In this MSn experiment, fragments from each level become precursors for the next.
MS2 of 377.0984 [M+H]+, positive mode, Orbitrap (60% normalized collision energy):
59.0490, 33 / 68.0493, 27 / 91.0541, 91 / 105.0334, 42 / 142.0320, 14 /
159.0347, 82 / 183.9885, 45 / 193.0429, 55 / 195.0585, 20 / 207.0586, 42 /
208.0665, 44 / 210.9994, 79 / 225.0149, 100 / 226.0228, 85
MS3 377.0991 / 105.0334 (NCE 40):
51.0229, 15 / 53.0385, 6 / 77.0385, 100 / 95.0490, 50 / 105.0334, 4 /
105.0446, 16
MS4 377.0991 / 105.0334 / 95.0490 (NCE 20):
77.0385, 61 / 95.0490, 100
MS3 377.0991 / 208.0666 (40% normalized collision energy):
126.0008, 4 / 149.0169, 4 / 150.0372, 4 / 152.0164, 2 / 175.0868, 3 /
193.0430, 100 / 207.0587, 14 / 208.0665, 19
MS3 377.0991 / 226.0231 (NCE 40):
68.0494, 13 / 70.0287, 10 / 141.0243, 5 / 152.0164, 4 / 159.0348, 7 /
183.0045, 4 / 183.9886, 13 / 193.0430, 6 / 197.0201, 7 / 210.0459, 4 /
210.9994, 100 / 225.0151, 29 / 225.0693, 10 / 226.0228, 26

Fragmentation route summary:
C18H21N2O3S2+, minus C11H16N2O2S2 gives C7H5O+
C18H21N2O3S2+, minus C8H9O2S gives C10H12N2OS+
C18H21N2O3S2+, minus C9H11O2 gives C9H10N2OS2+
Provide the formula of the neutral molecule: C18H20N2O3S2. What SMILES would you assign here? COCCn1c(SCC(=O)c2ccccc2)nc2c(c1=O)SC(C)C2.
